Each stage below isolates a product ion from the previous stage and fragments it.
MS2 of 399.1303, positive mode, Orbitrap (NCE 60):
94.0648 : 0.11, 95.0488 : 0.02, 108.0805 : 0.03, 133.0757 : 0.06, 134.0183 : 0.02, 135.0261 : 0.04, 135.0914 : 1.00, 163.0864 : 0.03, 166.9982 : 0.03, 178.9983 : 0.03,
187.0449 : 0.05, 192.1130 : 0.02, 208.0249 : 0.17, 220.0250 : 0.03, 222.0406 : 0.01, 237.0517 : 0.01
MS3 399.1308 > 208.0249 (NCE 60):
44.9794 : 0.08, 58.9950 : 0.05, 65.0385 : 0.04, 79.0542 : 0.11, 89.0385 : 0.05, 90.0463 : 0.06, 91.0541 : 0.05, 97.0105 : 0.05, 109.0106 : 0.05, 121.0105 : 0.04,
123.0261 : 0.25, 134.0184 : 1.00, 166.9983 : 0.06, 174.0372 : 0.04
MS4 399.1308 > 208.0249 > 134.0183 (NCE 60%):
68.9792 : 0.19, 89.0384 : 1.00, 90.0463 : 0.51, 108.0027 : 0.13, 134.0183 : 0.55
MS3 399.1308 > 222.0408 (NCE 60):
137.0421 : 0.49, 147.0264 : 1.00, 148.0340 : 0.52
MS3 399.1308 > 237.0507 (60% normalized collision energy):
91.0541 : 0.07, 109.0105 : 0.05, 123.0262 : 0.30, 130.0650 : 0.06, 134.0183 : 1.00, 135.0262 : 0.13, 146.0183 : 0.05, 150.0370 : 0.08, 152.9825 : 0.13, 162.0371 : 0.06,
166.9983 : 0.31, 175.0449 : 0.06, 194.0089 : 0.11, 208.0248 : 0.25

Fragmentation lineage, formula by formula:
C20H23N4OS2+ -(C10H13N3O)-> C10H10NS2+
C20H23N4OS2+ -(C9H11N3O)-> C11H12NS2+
C20H23N4OS2+ -(C9H10N2O)-> C11H13N2S2+
{"adduct": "[M+H]+", "formula": "C20H22N4OS2", "smiles": "Cc1nc(-c2cc3c(s2)CCN(C(=O)C2CCc4cnn(C)c4C2)C3)cs1"}
